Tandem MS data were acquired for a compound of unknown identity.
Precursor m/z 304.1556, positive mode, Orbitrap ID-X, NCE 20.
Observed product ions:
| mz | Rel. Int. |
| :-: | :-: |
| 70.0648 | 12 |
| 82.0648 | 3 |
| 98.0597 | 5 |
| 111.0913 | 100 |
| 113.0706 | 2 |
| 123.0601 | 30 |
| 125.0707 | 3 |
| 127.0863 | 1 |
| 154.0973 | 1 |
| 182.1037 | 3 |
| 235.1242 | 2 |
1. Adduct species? [M+H]+
2. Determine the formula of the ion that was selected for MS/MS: C15H19FN5O+
3. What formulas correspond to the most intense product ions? 123.0601 C8H8F+; 111.0913 C6H11N2+; 70.0648 C4H8N+
4. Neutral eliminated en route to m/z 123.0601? C7H11N5O
5. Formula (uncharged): C15H18FN5O
6. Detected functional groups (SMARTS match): amide; aniline nitrogen; benzene ring; aryl fluoride
7. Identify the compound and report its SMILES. c1cc(C(C)NC(=O)C2CCNc3c2nnn3C)ccc1F
